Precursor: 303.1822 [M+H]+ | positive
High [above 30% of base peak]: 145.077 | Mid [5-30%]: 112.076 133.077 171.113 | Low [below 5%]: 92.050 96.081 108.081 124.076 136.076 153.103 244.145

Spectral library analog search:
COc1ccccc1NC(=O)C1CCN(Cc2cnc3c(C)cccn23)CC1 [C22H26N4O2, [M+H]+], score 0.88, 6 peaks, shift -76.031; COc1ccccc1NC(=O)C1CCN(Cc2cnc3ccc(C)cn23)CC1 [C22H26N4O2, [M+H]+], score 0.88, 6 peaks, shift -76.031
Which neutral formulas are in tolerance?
C16H22N4O2 (+2.1 ppm), C16H30OS2 (+3.7 ppm), C15H27ClN2O2 (-3.9 ppm), C11H23ClN8 (+5.0 ppm), C9H19FN10O (+7.2 ppm); 16 CHNOPSFCl formulas within 10 ppm
Provide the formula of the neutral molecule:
C16H22N4O2
Which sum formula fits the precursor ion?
C16H23N4O2+
Fragment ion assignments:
171.113 C8H15N2O2+; 153.103 C8H13N2O+; 145.077 C9H9N2+; 136.076 C8H10NO+; 133.077 C8H9N2+; 112.076 C6H10NO+
Groups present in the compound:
amide, alcohol, tertiary amine, pyridine, piperidine, imidazole
Any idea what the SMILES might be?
Cc1ccc2ncc(CN3CCCC(O)(CC(N)=O)C3)n2c1
MS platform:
Bruker timsTOF Pro 2
CE:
40 eV
CCS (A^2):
167.0
